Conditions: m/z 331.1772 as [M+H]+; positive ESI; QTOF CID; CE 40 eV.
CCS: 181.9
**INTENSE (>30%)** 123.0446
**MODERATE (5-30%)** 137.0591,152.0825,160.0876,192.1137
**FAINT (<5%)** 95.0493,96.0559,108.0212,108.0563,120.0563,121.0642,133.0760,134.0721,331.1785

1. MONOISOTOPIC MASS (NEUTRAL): 330.1692
2. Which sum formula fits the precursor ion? C17H23N4O3+
3. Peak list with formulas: 192.1137 C10H14N3O+, 160.0876 C9H10N3+, 152.0825 C7H10N3O+, 137.0591 C8H9O2+, 123.0446 C7H7O2+, 120.0563 C6H6N3+
4. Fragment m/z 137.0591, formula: C8H9O2+
5. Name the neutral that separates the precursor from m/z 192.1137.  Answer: C7H9NO2
6. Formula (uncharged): C17H22N4O3
7. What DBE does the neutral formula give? 9
8. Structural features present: amide; methoxy; aniline nitrogen; pyrrolidine; furan; pyrimidine
9. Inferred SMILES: CCc1occc1C(=O)NCC1CC(OC)CN1c1ccncn1
